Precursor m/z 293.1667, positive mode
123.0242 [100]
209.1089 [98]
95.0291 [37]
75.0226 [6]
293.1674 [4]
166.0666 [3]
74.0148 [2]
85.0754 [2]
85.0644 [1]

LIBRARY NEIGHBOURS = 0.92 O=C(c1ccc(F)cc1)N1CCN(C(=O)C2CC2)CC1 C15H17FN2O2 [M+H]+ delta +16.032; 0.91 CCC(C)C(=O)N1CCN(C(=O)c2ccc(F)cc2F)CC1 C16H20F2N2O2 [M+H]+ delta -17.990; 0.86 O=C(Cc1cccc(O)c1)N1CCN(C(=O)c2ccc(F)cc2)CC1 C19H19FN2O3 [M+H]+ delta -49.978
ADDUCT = [M+H]+
FORMULA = C16H21FN2O2
RDBE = 7
SMILES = CCC(C)C(=O)N1CCN(C(=O)c2ccc(F)cc2)CC1
NAME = 1-[4-(4-fluorobenzoyl)piperazin-1-yl]-2-methylbutan-1-one
INSTRUMENT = Bruker timsTOF Pro 2
COLLISION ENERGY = 20/40/60 eV combined
CCS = 171.9
